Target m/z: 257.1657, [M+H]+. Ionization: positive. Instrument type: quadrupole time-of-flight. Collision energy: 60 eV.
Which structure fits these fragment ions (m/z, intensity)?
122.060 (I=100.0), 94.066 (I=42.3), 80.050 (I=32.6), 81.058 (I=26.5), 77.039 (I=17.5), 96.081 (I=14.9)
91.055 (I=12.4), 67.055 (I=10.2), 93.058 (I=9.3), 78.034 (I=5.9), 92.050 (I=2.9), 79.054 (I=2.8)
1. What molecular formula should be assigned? C16H20N2O
2. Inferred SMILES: CCc1cc(NC(=O)c2ccc(C)n2C)ccc1C
